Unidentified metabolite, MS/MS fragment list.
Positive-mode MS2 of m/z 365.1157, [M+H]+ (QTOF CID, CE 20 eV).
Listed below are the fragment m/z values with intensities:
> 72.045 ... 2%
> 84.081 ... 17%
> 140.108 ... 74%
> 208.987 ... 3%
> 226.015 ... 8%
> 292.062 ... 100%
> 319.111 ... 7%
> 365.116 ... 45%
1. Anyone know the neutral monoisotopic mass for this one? 364.1068
2. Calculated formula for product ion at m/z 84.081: C5H10N+
3. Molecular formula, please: C15H19F3N2O3S
4. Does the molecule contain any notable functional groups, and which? amide; sulfonamide; benzene ring; trifluoromethyl
5. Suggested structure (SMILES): C1(NS(=O)(=O)c2ccc(C(F)(F)F)cc2)(C(=O)NCC)CCCC1
6. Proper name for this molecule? N-ethyl-1-[4-(trifluoromethyl)benzenesulfonamido]cyclopentane-1-carboxamide
